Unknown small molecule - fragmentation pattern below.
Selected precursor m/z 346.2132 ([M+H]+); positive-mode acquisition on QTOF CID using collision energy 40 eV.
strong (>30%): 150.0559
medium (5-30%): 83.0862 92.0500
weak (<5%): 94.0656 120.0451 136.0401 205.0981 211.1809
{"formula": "C19H27N3O3", "smiles": "COc1nc(C)ccc1C(=O)N1CCN(C(=O)C2CCCCC2)CC1"}
